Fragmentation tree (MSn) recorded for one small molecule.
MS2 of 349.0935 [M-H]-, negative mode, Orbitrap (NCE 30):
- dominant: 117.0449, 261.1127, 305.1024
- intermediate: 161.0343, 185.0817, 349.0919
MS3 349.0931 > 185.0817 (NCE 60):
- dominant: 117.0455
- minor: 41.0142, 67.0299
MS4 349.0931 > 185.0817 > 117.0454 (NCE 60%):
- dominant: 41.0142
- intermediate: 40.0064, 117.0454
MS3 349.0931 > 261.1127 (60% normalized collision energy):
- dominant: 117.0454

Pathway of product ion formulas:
C18H13N4O4- -(C2O4)-> C16H13N4-
Formula: C18H14N4O4
Smiles: O=C(O)c1ccc(Nc2nccc(Nc3cccc(C(=O)O)c3)n2)cc1
